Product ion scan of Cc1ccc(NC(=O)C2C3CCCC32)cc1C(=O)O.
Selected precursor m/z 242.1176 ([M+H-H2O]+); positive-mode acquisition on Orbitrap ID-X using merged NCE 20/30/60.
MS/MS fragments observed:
High (>30%) | 242.1172 [C15H16NO2+] / 81.0694 [C6H9+] / 109.0643 [C7H9O+]
Mid (5-30%) | 214.1225 [C14H16NO+] / 79.0537 [C6H7+] / 95.0486 [C6H7O+] / 106.0646 [C7H8N+]
Low (<5%) | 53.0382 [C4H5+] / 160.0388 [C9H6NO2+] / 107.0488 [C7H7O+] / 134.0596 [C8H8NO+] / 186.1281 [C13H16N+] / 173.0838 [C11H11NO+]
